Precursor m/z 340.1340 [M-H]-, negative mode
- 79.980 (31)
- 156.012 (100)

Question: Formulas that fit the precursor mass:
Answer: C15H23N3O4S (+1.0 ppm), C16H16FN7O (+3.6 ppm), C20H20FNO3 (-4.2 ppm); 28 CHNOPSFCl formulas within 5 ppm
Question: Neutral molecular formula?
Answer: C15H23N3O4S
Question: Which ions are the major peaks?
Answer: 79.980 H2NO2S-
Question: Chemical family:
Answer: Benzenesulfonamides
Question: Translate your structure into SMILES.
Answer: CCN1CCCC1CNC(=O)c1cc(S(N)(=O)=O)ccc1OC
Question: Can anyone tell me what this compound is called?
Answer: Levosulpiride
Question: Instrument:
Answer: Orbitrap ID-X
Question: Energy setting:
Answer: NCE 45%
